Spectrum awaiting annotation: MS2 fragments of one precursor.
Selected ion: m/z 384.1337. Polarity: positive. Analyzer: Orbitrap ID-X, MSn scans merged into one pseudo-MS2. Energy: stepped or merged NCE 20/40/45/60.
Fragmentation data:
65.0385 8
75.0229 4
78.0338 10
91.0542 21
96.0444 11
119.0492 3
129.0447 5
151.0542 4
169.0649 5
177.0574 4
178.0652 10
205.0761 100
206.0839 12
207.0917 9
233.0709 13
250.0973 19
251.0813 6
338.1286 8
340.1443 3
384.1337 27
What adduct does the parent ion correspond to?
[M+H]+
What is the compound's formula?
C23H17N3O3
Assigned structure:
O=C(NC(C(=O)O)c1ccccc1)c1cc(-c2ccccn2)nc2ccccc12
